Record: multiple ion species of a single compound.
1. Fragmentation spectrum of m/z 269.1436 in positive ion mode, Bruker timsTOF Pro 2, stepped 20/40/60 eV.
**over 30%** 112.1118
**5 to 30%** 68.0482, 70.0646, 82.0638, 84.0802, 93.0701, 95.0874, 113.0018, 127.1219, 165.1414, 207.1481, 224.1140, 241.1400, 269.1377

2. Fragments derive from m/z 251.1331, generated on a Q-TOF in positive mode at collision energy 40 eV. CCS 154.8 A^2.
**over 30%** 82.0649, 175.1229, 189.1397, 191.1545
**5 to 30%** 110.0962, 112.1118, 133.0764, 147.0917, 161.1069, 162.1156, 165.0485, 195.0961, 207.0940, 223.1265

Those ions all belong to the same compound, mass 268.1363 from 269.1436 as [M+H]+; 268.1364 from 251.1331 as [M+H-H2O]+.
Question: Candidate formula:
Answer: C12H20N4OS
Question: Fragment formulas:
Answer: from the [M+H-H2O]+ precursor, 112.1118 C7H14N+, 110.0962 C7H12N+, 82.0649 C5H8N+
Question: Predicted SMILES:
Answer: CCc1nnsc1C(=O)N1CCCCC1C(C)N
Question: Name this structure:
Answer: 1-[1-(4-ethyl-1,2,3-thiadiazole-5-carbonyl)piperidin-2-yl]ethan-1-amine
